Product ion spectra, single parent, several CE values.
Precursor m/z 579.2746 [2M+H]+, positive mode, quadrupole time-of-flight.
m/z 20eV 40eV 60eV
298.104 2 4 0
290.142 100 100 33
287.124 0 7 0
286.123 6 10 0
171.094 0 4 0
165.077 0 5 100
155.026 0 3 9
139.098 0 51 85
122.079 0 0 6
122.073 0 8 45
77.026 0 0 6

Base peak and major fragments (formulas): 165.077 C7H9N4O+, 139.098 C6H11N4+
Elemental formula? C14H16FN5O
Please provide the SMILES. O=C(NCc1cccc(F)c1)NCc1nnc2n1CCC2
